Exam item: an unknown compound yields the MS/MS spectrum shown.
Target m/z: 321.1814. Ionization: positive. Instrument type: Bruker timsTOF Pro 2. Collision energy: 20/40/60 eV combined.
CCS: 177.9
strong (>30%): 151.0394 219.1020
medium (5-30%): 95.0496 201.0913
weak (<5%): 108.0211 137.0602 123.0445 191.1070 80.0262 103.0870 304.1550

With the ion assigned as [M+H]+, the free molecule has mass 321.1814 - 1.0073 = 320.1741.
Within 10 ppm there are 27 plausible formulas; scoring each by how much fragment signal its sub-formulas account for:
C17H24N2O4 +1.6 ppm, 100%
C15H26F2N2OS +2.3 ppm, 91%
C8H23F3N8S +7.1 ppm, 83%
Anyone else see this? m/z 201.0913 fits C13H13O2+ from C17H24N2O4 but nothing from C15H26F2N2OS.
Of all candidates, C17H24N2O4 explains the product ions best (+1.6 ppm, RDBE 7).
Top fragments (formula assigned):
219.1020 C13H15O3+, loss of C4H10N2O
201.0913 C13H13O2+, loss of C4H12N2O2
151.0394 C8H7O3+, loss of C9H18N2O
95.0496 C6H7O+, loss of C11H18N2O3
Q: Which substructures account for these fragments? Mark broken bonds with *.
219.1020 *C(=O)c1ccc(OC)cc1OC1CCCC1
151.0394 *Oc1cc(OC)ccc1C(*)=O
With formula C17H24N2O4, the structure that explains the spectrum is COc1ccc(C(=O)N(C)CCC(N)=O)c(OC2CCCC2)c1.
